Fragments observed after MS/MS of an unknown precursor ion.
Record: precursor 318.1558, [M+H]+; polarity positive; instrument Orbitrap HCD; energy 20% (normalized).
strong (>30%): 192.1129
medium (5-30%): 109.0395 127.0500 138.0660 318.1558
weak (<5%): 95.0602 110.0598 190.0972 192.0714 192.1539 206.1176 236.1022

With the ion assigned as [M+H]+, the free molecule has mass 318.1558 - 1.0073 = 317.1485.
5 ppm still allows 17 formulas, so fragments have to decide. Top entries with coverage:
C15H19N5O3 -0.8 ppm, 99%
C10H20ClN9O +1.9 ppm, 98%
C9H20N9O2P +2.4 ppm, 99%
C12H20FN5O4 -4.4 ppm, 98%
Fragment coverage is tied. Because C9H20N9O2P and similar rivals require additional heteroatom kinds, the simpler C15H19N5O3 is chosen (-0.8 ppm; RDBE 9).
The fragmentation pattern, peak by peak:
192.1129 C10H14N3O+, loss of C5H6N2O2
138.0660 C6H8N3O+, loss of C9H12N2O2
127.0500 C5H7N2O2+, loss of C10H13N3O
110.0598 C6H8NO+, loss of C9H12N4O2
109.0395 C5H5N2O+, loss of C10H15N3O2
Output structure COc1cnc(OC2CCN(C(=O)c3cncn3C)CC2)nc1, formula C15H19N5O3.
